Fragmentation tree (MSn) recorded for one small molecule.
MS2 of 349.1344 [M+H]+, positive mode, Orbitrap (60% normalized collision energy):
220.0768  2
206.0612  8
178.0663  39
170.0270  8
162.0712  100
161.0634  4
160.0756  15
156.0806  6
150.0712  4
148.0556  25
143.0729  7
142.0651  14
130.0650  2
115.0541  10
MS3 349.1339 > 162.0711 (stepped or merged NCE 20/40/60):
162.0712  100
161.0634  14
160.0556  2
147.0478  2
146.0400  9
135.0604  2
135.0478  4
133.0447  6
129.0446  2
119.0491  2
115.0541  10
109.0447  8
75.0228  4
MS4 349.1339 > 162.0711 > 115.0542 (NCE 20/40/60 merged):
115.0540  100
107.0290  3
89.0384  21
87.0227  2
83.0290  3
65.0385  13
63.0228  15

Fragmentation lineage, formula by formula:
C21H18FN2O2+ -(C11H9NO2)-> C10H9FN+ -(CH2FN)-> C9H7+
Question: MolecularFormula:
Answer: C21H17FN2O2
Question: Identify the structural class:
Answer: Organoheterocyclic compounds > Indoles and derivatives > Indolyl carboxylic acids and derivatives
Question: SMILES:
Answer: Cc1c(Cc2ccc3ccccc3n2)c2cc(F)ccc2n1CC(=O)O
